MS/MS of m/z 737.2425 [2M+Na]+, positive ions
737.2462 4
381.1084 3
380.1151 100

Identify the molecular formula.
C17H19N5O2S
Formula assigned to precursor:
C34H38N10NaO4S2+
Note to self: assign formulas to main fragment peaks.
380.1151 C17H19N5NaO2S+
Instrument:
Bruker timsTOF Pro 2
Energy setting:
20 eV
CCS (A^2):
278.2
